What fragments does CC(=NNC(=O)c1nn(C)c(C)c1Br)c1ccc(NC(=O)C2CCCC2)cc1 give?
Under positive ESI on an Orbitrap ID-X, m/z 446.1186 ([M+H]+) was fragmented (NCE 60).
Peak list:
-----
• 65.0383 — 17.3 [C5H5+]
• 67.0539 — 8.1 [C5H7+]
• 69.0696 — 17.1 [C5H9+]
• 92.0491 — 23.2 [C6H6N+]
• 94.0648 — 10.7 [C6H8N+]
• 95.0488 — 45.9 [C6H7O+]
• 133.0757 — 100.0 [C8H9N2+]
• 134.0597 — 39.4 [C8H8NO+]
• 188.1069 — 9.8 [C12H14NO+]
• 200.9657 — 34.3 [C6H6BrN2O+]
• 218.9764 — 40.4
• 229.1336 — 82.0 [C14H17N2O+]
-----
